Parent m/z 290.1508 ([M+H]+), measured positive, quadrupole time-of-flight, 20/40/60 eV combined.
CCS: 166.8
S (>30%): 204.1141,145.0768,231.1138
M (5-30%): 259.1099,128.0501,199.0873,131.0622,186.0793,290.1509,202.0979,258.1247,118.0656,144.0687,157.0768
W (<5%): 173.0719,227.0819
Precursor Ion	C15H20N3O3+
Formula	C15H19N3O3
Groups	amide, methoxy, benzene ring, indole
Smiles	n1(CC(=O)NC)ccc2ccc(NC(=O)CCOC)cc21
